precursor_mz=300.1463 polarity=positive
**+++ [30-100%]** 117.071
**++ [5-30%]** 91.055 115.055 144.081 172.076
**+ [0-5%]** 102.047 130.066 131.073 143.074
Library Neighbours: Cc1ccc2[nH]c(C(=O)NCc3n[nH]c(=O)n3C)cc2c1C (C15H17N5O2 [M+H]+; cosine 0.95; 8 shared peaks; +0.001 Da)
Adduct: [M+H]+
Formula: C15H17N5O2
Smiles: Cc1ccc2[nH]c(C(=O)NCc3nnc(CO)[nH]3)cc2c1C
Instrument: Bruker timsTOF Pro 2
Collision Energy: 60 eV
Ccs: 180.7
